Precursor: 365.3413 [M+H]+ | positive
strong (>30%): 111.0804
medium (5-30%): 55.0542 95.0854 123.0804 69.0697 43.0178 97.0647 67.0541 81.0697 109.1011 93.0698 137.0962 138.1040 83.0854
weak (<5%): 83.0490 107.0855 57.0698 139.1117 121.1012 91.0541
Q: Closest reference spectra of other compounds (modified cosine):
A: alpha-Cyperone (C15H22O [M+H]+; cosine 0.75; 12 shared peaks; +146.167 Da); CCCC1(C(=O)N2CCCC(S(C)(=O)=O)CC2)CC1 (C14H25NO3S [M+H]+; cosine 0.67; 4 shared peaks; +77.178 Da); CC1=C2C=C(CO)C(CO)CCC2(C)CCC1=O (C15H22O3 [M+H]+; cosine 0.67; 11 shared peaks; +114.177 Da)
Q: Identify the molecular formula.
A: C24H44O2
Q: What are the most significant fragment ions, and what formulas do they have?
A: 111.0804 C7H11O+; 95.0854 C7H11+; 55.0542 C4H7+
Q: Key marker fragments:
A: 69.0697 = prenyl cation
Q: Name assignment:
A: tCFA15
Q: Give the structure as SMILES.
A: C(CCO)CCCCCCCCCCCCC1=C(C)C(=O)CCC1(C)C
Q: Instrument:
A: Orbitrap ID-X
Q: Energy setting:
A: NCE 60
